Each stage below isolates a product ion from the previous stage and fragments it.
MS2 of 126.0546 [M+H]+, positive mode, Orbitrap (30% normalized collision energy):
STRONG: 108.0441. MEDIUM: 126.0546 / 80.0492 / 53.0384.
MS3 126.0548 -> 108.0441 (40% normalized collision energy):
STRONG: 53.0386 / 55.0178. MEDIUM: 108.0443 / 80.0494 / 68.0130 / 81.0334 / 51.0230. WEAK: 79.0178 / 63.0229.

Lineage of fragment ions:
C6H8NO2+ -(H2O)-> C6H6NO+
FORMULA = C6H7NO2
SMILES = c1cc(CO)ncc1O
NAME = 6-(hydroxymethyl)pyridin-3-ol
